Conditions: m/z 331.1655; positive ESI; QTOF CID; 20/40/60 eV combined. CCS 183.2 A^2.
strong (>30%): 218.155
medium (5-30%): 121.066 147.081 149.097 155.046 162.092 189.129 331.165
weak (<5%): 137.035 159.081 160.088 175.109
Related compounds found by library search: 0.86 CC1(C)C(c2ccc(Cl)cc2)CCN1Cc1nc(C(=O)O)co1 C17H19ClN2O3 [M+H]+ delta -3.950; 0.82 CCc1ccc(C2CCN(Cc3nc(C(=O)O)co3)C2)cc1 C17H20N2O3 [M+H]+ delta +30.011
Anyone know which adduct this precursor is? [M+H]+
Which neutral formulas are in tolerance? C18H22N2O4 (+0.8 ppm), C12H28Cl2N4O2 (-2.1 ppm), C18H22F4O (-7.4 ppm), C13H28F2N2OS2 (-8.7 ppm); 48 CHNOPSFCl formulas within 10 ppm
Write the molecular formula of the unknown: C18H22N2O4
Fragment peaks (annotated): 218.155 C14H20NO+, 189.129 C13H17O+, 162.092 C10H12NO+, 155.046 C6H7N2O3+, 149.097 C10H13O+, 147.081 C10H11O+, 137.035 C6H5N2O2+, 121.066 C8H9O+
Top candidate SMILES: COc1cccc(C2CCN(Cc3nc(C(=O)O)co3)C2(C)C)c1
